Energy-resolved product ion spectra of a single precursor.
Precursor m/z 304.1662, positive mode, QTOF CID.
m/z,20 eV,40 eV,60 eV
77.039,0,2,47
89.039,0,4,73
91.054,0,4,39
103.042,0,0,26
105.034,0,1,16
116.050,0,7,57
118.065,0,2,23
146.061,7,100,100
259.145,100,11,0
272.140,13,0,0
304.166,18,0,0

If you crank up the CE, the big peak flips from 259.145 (C15H19N2O2+) to 146.061 (C9H8NO+).
Q: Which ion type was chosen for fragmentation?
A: [M+H]+
Q: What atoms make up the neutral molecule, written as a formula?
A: C16H21N3O3
Q: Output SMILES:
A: COCC1(C(N)=O)CCCN1Cc1ccc(C#N)c(OC)c1
